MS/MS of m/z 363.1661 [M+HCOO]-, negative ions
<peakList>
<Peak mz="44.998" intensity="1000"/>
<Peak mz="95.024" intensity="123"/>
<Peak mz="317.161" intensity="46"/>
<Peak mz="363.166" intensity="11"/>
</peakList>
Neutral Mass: 318.1692
Candidate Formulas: C9H19FN10O2 (+0.8 ppm), C16H25ClF2N2 (+1.5 ppm), C16H30O2S2 (-2.6 ppm), C16H22N4O3 (-4.1 ppm), C12H18N10O (+4.4 ppm); 15 CHNOPSFCl formulas within 5 ppm
Formula: C16H22N4O3
Precursor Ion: C17H23N4O5-
Fragments: 317.161 C16H21N4O3-
Rdbe: 8
Smiles: CN1CC(C(=O)NC2CCC(Oc3ncccn3)CC2)CC1=O
Instrument: Orbitrap ID-X
Collision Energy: stepped or merged NCE 15/20/60
